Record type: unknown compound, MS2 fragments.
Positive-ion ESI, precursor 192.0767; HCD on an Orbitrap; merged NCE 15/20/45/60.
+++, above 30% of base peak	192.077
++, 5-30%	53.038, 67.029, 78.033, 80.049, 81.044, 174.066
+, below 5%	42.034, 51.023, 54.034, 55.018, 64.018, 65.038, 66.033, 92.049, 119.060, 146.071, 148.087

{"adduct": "[M+H]+", "formula": "C9H9N3O2", "groups": "carboxylic acid; pyrazole; pyrimidine", "smiles": "Cc1cc(C)n2nc(C(=O)O)cc2n1", "name": "5,7-dimethylpyrazolo[1,5-a]pyrimidine-2-carboxylic acid"}
